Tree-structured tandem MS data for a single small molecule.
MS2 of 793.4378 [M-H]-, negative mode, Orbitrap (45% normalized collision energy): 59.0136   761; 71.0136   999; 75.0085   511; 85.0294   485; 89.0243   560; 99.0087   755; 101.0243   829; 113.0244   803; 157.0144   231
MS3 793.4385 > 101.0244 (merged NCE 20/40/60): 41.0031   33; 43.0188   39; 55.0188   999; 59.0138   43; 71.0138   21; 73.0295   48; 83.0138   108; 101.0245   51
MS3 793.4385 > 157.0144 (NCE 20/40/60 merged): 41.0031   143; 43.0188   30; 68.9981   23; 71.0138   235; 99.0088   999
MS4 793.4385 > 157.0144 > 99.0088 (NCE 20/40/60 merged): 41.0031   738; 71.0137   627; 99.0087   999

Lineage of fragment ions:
C42H65O14- -(C38H60O11)-> C4H5O3-
C42H65O14- -(C36H60O9)-> C6H5O5- -(C2H2O2)-> C4H3O3-
{"formula": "C42H66O14", "class": "Lipids and lipid-like molecules / Prenol lipids", "smiles": "CC1(C)CCC2(C(=O)O)CCC3(C)C(=CCC4C5(C)CCC(OC6OC(C(=O)O)C(O)C(O)C6OC6OC(CO)C(O)C(O)C6O)C(C)(C)C5CCC43C)C2C1", "name": "Zingibroside R1"}
